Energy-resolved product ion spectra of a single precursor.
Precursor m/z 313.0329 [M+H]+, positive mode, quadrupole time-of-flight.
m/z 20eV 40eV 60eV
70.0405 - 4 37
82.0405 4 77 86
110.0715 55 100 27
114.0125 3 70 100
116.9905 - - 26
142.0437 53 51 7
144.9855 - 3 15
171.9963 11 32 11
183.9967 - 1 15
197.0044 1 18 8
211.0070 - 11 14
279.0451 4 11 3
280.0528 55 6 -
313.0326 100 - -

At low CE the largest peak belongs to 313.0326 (C12H11ClFN4OS+); by high CE, 114.0125 (C3H4N3S+) is largest.
Fragments: 142.0437 C5H8N3S+, 114.0125 C3H4N3S+, 110.0715 C5H8N3+, 82.0405 C3H4N3+, 70.0405 C2H4N3+
Formula: C12H10ClFN4OS
Smiles: CCn1ncnc1CSc1nc2cc(F)cc(Cl)c2o1
